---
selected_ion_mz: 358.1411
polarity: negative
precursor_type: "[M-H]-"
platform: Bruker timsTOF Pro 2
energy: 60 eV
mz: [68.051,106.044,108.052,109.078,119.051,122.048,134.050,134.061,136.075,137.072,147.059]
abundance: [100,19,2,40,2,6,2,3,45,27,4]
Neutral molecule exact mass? 359.1481. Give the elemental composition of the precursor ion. C18H20N3O5-. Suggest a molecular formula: C18H21N3O5. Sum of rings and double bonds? 10. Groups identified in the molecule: carboxylic acid, amide, benzene ring. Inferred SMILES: Cc1nn(C)c(=O)c(C(=O)NCCc2ccc(OCC(=O)O)cc2)c1C. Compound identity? 2-(4-{2-[(2,5,6-trimethyl-3-oxo-2,3-dihydropyridazin-4-yl)formamido]ethyl}phenoxy)acetic acid.
